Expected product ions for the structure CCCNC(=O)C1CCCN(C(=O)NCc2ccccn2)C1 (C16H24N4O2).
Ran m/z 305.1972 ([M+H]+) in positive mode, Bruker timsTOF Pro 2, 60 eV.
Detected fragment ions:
SMALL: 142.1240 [C8H16NO+]; 112.0765 [C6H10NO+]; 98.0974 [C6H12N+]
MEDIUM: 135.0561 [C7H7N2O+]; 84.0818 [C5H10N+]
LARGE: 92.0504 [C6H6N+]
Collision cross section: 173.0
